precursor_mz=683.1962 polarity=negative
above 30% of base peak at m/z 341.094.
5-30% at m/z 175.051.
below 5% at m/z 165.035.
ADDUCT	[2M-H]-
FORMULA	C18H15FN2O4
SMILES	Cc1ccc2oc(C(=O)NC(CC(=O)O)c3ccc(F)cc3)cc2n1
INSTRUMENT	Bruker timsTOF Pro 2
COLLISION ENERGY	40 eV
CCS	245.7
